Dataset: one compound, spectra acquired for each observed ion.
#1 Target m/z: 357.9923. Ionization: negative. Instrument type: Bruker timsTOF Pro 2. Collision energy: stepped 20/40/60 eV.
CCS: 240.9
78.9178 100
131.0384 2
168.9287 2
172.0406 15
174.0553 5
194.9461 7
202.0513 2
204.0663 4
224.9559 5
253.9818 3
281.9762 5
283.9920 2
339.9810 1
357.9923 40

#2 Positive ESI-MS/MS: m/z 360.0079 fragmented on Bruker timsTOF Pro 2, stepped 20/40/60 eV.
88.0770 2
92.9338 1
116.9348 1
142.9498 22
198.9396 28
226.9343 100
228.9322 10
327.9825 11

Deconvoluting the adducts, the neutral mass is 358.9996 from 357.9923 as [M-H]-, 359.0006 from 360.0079 as [M+H]+.
Formula	C13H14BrNO6
Fragments	from the [M-H]- precursor, 281.9762 C11H9BrNO3-; 194.9461 C8H4BrO-; 174.0553 C10H8NO2-; 172.0406 C10H6NO2-; 78.9178 Br-
Smiles	COCCN(CC(=O)O)C(=O)c1cc(Br)c2c(c1)OCO2
